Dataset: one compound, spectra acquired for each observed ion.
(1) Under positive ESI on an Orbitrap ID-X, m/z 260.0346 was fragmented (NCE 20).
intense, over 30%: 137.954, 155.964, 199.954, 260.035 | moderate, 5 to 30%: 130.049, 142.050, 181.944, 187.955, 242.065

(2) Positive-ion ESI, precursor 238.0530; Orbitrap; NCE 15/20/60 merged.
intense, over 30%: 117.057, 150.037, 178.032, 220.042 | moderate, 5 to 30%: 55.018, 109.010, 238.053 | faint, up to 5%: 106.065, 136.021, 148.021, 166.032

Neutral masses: 237.0454 from 260.0346 as [M+Na]+, 237.0457 from 238.0530 as [M+H]+.
1. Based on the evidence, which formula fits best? C11H11NO3S
2. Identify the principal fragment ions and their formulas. from the [M+Na]+ precursor, 155.964 C7HNaOS+
3. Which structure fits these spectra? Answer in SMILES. C1(=O)CSc2ccccc2N1CCC(=O)O
